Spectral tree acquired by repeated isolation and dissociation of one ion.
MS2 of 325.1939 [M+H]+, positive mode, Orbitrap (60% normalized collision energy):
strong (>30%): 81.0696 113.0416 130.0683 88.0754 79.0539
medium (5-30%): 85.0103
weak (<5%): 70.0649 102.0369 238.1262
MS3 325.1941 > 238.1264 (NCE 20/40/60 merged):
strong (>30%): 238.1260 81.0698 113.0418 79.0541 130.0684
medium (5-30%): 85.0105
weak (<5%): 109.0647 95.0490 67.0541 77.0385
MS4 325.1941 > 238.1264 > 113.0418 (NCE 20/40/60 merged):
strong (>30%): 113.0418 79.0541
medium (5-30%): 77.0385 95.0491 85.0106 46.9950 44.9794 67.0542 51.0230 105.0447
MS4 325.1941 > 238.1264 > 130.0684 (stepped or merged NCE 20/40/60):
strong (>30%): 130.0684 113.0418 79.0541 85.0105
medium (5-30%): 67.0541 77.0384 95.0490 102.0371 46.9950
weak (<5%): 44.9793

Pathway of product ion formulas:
C17H29N2O2S+ -(C4H9NO)-> C13H20NOS+ -(C7H11NO)-> C6H9S+
C17H29N2O2S+ -(C4H9NO)-> C13H20NOS+ -(C7H8O)-> C6H12NS+
Question: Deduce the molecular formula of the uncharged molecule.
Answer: C17H28N2O2S
Question: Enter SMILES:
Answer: C1COCCN1C1(CNC(=O)C2CC=CCC2)CCSCC1
